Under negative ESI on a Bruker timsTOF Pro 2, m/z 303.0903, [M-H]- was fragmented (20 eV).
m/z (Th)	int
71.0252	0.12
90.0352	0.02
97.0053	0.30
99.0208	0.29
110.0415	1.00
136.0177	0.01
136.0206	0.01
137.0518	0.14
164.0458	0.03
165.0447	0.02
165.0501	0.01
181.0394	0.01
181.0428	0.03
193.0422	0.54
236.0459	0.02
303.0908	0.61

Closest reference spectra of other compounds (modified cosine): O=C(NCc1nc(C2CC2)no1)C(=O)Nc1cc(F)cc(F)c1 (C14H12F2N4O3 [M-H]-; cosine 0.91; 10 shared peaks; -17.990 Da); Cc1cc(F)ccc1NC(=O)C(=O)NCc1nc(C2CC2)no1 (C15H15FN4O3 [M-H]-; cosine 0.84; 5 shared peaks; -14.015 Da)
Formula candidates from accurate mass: C14H13FN4O3 (+1.3 ppm), C10H12N10S (+2.8 ppm), C17H12N4O2 (+5.1 ppm); 53 CHNOPSFCl formulas within 10 ppm
Proposed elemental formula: C14H13FN4O3
Which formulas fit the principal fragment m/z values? 193.0422 C9H6FN2O2-, 137.0518 C7H6FN2-, 110.0415 C6H5FN-, 71.0252 C2H3N2O-
What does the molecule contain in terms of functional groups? amide; benzene ring; aryl fluoride
Proposed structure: O=C(NCc1nc(C2CC2)no1)C(=O)Nc1cccc(F)c1
Proper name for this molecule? N-[(3-cyclopropyl-1,2,4-oxadiazol-5-yl)methyl]-N'-(3-fluorophenyl)ethanediamide
